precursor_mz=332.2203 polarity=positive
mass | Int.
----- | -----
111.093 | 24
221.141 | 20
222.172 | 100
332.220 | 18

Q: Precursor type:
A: [M+H]+
Q: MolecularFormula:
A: C16H25N7O
Q: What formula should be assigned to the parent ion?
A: C16H26N7O+
Q: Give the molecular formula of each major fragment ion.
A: 222.172 C11H20N5+, 221.141 C11H17N4O+, 111.093 C6H11N2+
Q: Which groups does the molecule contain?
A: tertiary amine, piperazine
Q: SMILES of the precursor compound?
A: CCn1c(C)nnc1CN1CCN(C)C(c2nc(C3CC3)no2)C1
Q: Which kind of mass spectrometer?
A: Bruker timsTOF Pro 2
Q: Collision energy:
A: 20 eV
Q: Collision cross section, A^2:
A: 179.5
